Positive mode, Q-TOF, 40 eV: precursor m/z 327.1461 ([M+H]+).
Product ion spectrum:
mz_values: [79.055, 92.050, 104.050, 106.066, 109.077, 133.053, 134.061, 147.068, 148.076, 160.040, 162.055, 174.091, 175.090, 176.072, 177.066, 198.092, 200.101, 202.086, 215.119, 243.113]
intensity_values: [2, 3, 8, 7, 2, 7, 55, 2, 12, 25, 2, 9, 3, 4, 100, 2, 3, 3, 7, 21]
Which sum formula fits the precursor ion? C17H19N4O3+. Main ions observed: 243.113 C14H15N2O2+, 215.119 C13H15N2O+, 177.066 C9H9N2O2+, 160.040 C9H6NO2+, 134.061 C8H8NO+, 106.066 C7H8N+, 104.050 C7H6N+. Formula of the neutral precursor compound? C17H18N4O3. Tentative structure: Cc1ccc2oc(C(=O)NC(C)(c3noc(C)n3)C3CC3)cc2n1.
